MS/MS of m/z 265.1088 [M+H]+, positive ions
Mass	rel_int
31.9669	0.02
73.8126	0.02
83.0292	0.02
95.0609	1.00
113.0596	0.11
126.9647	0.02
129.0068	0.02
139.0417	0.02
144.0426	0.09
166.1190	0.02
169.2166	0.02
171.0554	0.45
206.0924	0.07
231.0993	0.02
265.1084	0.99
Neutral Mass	264.1011
Candidate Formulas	C7H14ClFN8 (+0.5 ppm), C15H12N4O (+1.6 ppm), C14H16O5 (+6.6 ppm), C10H18FN2O3P (-9.0 ppm); 21 CHNOPSFCl formulas within 10 ppm
Formula	C15H12N4O
Groups	amide; benzene ring; pyridine; pyrazole
Smiles	O=C(Nc1ccncc1)c1c[nH]nc1-c1ccccc1
Name	3-phenyl-N-(pyridin-4-yl)-1H-pyrazole-4-carboxamide
Instrument	Bruker timsTOF Pro 2
Collision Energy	20 eV
Ccs	155.2
